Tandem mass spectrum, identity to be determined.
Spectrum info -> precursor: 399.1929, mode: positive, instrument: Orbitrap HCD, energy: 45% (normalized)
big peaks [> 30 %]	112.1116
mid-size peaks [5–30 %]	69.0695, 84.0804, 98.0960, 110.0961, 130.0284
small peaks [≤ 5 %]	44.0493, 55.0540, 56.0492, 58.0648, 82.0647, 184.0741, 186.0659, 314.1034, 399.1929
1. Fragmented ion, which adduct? [M+H]+
2. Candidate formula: C23H22N6O
3. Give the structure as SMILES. N#Cc1ccc(-c2nc(-c3ccc4c(c3)ncn4CCN3CCCCC3)no2)cc1
4. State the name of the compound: 4-(3-{1-[2-(PIPERIDIN-1-YL)ETHYL]-1H-1,3-BENZODIAZOL-5-YL}-1,2,4-OXADIAZOL-5-YL)BENZONITRILE
